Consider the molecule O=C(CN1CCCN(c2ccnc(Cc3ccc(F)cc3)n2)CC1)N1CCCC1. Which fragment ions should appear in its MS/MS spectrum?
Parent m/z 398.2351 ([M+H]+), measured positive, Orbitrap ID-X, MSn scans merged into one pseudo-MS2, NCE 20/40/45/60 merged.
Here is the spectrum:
(54.034;10) [C3H4N+];
(69.045;9) [C3H5N2+];
(70.065;5) [C4H8N+];
(72.081;6) [C4H10N+];
(84.081;7) [C5H10N+];
(109.045;36) [C7H6F+];
(121.076;29) [C7H9N2+];
(216.093;38) [C12H11FN3+];
(230.109;26) [C13H13FN3+];
(244.125;66) [C14H15FN3+];
(256.125;100) [C15H15FN3+];
(398.235;28) [C22H29FN5O+]
